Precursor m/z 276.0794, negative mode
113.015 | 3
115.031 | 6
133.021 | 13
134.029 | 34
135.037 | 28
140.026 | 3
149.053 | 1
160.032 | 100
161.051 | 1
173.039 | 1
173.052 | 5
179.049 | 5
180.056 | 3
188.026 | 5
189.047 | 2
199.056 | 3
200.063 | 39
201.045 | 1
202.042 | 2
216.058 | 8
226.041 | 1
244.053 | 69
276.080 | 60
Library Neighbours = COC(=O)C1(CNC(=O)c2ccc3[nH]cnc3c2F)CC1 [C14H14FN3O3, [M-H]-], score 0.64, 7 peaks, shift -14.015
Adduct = [M-H]-
Candidate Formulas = C13H12FN3O3 (+1.5 ppm), C7H18Cl2FN5O (-2.0 ppm), C12H17ClFNO3 (-5.1 ppm), C13H15ClF3N (+7.8 ppm); 33 CHNOPSFCl formulas within 10 ppm
Formula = C13H12FN3O3
Smiles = c12cc(F)cc(C(=O)NC3(C(=O)OC)CC3)c1nc[nH]2
Instrument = Bruker timsTOF Pro 2
Collision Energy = 20/40/60 eV combined
Ccs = 162.2
